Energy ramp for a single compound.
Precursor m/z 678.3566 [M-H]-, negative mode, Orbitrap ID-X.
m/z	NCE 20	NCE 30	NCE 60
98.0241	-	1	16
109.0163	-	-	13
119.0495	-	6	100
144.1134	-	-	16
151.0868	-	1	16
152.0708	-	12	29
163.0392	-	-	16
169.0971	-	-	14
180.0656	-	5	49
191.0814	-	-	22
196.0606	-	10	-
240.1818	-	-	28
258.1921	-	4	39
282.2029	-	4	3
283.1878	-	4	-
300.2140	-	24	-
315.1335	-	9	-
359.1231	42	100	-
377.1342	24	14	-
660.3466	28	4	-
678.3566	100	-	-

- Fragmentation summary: 660.3466 C30H46N9O8-; 300.2140 C12H26N7O2-; 240.1818 C11H22N5O-; 196.0606 C9H10NO4-; 98.0241 C4H4NO2-
- Which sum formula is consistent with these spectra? C30H49N9O9
- Which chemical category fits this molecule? Organic acids and derivatives > Carboxylic acids and derivatives > Amino acids, peptides, and analogues
- SMILES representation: CC(C)C(NC(=O)C(CC(=O)O)NC(=O)C(CCCCN)NC(=O)C(N)CCCN=C(N)N)C(=O)NC(Cc1ccc(O)cc1)C(=O)O
- Which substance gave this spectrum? Thymopentin
